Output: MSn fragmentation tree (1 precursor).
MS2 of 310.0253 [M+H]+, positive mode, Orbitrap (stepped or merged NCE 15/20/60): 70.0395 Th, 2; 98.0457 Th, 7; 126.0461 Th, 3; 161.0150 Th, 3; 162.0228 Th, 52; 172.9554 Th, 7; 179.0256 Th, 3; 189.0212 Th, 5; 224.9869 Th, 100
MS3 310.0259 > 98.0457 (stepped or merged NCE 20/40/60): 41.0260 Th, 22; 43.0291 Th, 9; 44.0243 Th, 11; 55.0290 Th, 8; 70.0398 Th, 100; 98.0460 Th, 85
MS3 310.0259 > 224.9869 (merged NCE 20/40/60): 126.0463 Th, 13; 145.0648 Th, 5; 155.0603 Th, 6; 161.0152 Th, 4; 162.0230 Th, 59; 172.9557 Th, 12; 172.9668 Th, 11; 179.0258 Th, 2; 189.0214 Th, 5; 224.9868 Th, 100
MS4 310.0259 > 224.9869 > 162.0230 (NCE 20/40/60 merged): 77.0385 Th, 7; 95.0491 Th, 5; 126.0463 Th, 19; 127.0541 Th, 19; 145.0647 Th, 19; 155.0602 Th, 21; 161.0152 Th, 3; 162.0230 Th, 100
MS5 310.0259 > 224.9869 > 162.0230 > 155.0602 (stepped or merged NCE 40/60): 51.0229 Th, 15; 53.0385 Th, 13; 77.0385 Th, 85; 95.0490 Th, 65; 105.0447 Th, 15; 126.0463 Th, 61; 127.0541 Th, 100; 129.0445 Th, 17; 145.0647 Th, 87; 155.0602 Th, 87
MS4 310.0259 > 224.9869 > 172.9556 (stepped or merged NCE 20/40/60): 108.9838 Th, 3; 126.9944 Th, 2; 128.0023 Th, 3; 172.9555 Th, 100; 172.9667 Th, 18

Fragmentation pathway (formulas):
C12H10Cl2N5O+ -(C10H6Cl2O)-> C2H4N5+
C12H10Cl2N5O+ -(CH3N5)-> C11H7Cl2O+ -(CClO)-> C10H7Cl+
C12H10Cl2N5O+ -(CH3N5)-> C11H7Cl2O+ -(C4H4)-> C7H3Cl2O+
- Top-ranked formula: C12H9Cl2N5O
- Give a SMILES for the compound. [nH]1nnc(NCc2ccc(-c3cc(Cl)ccc3Cl)o2)n1
